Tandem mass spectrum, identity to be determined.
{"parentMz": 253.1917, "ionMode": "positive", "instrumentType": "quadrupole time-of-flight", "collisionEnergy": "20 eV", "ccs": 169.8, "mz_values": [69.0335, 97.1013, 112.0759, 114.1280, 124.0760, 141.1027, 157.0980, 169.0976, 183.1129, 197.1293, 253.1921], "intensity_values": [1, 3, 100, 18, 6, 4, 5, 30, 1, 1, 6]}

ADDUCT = [M+H]+
FORMULA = C14H24N2O2
NAME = (2S,4S)-4-methyl-6-oxo-N-(2,2,3,3-tetramethylcyclopropyl)piperidine-2-carboxamide
SMILES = CC1CC(=O)NC(C(=O)NC2C(C)(C)C2(C)C)C1
